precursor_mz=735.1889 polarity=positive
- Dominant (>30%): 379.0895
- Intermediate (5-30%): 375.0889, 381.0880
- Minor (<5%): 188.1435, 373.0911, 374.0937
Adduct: [2M+Na]+
Formula: C19H17FN2O2S
Instrument: Bruker timsTOF Pro 2
Collision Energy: stepped 20/40/60 eV
Ccs: 261.4
